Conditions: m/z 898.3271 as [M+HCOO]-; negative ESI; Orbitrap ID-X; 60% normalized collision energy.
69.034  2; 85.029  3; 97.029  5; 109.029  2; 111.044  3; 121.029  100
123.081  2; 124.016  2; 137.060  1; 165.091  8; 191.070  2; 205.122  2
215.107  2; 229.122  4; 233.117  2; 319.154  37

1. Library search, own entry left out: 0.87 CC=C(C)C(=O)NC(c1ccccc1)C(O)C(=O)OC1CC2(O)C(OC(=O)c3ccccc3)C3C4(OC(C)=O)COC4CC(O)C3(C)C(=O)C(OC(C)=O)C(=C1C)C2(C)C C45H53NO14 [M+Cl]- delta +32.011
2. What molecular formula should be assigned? C47H51NO14
3. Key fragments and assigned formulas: 319.154 C18H23O5-; 165.091 C10H13O2-; 121.029 C7H5O2-; 111.044 C6H7O2-; 97.029 C5H5O2-; 85.029 C4H5O2-
4. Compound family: Diterpenoids
5. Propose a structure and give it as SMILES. CC(=O)OC1C(=O)C2(C)C(O)CC3OCC3(OC(C)=O)C2C(OC(=O)c2ccccc2)C2(O)CC(OC(=O)C(O)C(NC(=O)c3ccccc3)c3ccccc3)C(C)=C1C2(C)C
6. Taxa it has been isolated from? Taxus cuspidata, Taxus baccata, Taxus brevifolia, among others
